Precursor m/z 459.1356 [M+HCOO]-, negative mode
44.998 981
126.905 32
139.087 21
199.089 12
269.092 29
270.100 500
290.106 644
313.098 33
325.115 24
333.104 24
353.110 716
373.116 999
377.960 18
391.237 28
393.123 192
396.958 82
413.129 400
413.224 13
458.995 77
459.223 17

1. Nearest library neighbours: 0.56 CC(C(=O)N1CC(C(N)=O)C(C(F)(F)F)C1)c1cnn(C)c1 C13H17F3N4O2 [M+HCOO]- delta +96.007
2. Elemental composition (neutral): C17H20F6N2O3
3. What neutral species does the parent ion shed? CH2O2 (formic acid from the adduct) to 413.129
4. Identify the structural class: Benzene and substituted derivatives / Benzoic acids and derivatives
5. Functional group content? amide, secondary amine, benzene ring, piperidine, trifluoromethyl
6. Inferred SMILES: O=C(NCC1CCCCN1)c1cc(OCC(F)(F)F)ccc1OCC(F)(F)F
7. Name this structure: flecainide
8. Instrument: Orbitrap ID-X
9. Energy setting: NCE 20%
